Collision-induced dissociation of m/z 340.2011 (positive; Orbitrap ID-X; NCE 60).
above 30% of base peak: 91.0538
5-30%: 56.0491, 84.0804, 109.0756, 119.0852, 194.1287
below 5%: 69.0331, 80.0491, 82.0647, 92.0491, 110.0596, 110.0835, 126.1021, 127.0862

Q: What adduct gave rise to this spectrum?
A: [M+H]+
Q: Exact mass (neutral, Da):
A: 339.1947
Q: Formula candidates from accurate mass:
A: C15H25F4N3O (+1.3 ppm), C10H23F2N9O2 (-1.3 ppm), C20H25N3O2 (-2.5 ppm), C13H30N3O5P (+4.5 ppm); 14 CHNOPSFCl formulas within 5 ppm
Q: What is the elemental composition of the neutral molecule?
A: C20H25N3O2
Q: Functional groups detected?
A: amide; benzene ring; piperidine
Q: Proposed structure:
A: CCC(C(=O)N1CCC(c2nnc(C3CC3)o2)CC1)c1ccccc1
